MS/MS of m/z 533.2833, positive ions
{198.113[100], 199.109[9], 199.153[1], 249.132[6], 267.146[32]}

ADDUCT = [2M+H]+
FORMULA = C12H18N4O3
PRECURSOR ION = C24H37N8O6+
FRAGMENTS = 267.146 C12H19N4O3+; 198.113 C10H16NO3+
SMILES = O=C(O)C1CCCCN1C(=O)CCCn1cncn1
INSTRUMENT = Bruker timsTOF Pro 2
COLLISION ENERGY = 40 eV
CCS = 215.3
